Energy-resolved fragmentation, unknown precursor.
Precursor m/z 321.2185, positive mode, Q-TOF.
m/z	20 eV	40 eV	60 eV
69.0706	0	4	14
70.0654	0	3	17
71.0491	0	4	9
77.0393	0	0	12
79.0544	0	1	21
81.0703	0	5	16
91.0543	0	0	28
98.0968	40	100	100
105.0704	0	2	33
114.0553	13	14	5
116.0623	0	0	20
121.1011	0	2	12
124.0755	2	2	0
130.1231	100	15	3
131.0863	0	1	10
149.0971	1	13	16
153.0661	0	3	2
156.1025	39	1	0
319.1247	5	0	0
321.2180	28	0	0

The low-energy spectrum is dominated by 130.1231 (C7H16NO+), the high-energy spectrum by 98.0968 (C6H12N+).
- The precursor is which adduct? [M+H]+
- Annotate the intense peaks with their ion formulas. 156.1025 C8H14NO2+, 149.0971 C10H13O+, 130.1231 C7H16NO+, 121.1011 C9H13+, 116.0623 C9H8+, 114.0553 C5H8NO2+, 105.0704 C8H9+, 98.0968 C6H12N+
- Neutral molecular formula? C18H28N2O3
- Molecular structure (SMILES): COC1CCN(C(=O)NCCc2cc(C)c(O)c(C)c2)C(C)C1
